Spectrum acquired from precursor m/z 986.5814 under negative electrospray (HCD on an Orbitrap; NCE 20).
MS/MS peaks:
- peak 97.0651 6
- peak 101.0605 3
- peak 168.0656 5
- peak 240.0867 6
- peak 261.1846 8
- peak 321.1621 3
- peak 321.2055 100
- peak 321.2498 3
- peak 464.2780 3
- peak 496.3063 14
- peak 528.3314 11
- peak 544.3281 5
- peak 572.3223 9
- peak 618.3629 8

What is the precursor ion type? [M+HCOO]-. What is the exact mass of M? 941.5864. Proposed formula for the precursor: C54H84NO15-. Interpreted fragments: 618.3629 C34H52NO9-, 572.3223 C32H46NO8-, 528.3314 C31H46NO6-, 321.2055 C19H29O4-, 240.0867 C11H14NO5-, 101.0605 C5H9O2-, 97.0651 C6H9O-. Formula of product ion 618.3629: C34H52NO9-. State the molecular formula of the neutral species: C53H83NO13. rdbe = 13. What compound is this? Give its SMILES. CCOC(=O)C1CCCCN1C(=O)C(=O)C1(O)OC(CC(OC)C(C)=CC=CC=CC(C)CC(C)C(=O)C(OC)C(O)C(C)=CC(C)C(=O)C=CC(C)CC2CCC(O)C(OC)C2)CCC1C. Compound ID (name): Seco Rapamycin ethyl ester.
